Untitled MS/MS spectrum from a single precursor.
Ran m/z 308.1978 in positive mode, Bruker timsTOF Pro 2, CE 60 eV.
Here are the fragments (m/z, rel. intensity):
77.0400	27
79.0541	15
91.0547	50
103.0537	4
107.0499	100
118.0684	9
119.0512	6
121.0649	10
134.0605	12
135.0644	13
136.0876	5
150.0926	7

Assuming [M+H]+, subtracting the adduct gives 308.1978 - 1.0073 = 307.1905 Da for the neutral.
Mass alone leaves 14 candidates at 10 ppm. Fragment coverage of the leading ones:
C16H25N3O3 +3.0 ppm, 94%
C14H22FN7 -5.0 ppm, 47%
C16H28ClF2N +8.8 ppm, 45%
Since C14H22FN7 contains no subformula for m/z 107.0499, and C16H25N3O3 yields C7H7O+, the latter is preferred.
The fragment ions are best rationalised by C16H25N3O3 (delta +3.0 ppm, RDBE 6).
Taking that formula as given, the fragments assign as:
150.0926 C9H12NO+, loss of C7H14N2O2
134.0605 C8H8NO+, loss of C8H18N2O2
121.0649 C8H9O+, loss of C8H17N3O2
119.0512 C8H7O+, loss of C8H19N3O2
107.0499 C7H7O+, loss of C9H19N3O2
103.0537 C8H7+, loss of C8H19N3O3
91.0547 C7H7+, loss of C9H19N3O3; benzyl/tropylium
79.0541 C6H7+, loss of C10H19N3O3
77.0400 C6H5+, loss of C10H21N3O3; phenyl
Annotated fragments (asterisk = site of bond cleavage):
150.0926 *CNCc1ccccc1OC*
121.0649 *COc1ccccc1C*
119.0512 *COc1ccccc1C*
91.0547 *Cc1ccccc1*
Note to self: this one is C(=O)(COc1ccccc1CNCC1CN(C)CCO1)NC, C16H25N3O3.
